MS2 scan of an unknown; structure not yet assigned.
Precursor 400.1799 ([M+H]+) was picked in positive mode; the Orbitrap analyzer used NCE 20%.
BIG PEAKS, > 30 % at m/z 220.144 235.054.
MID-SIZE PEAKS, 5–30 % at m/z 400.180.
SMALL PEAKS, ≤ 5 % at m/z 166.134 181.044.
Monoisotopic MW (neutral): 399.1729. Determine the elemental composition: C20H25N5O2S. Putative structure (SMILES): Cc1cc(C2CCCN(C(=O)CCn3cnc4sc(C)c(C)c4c3=O)C2)n[nH]1.
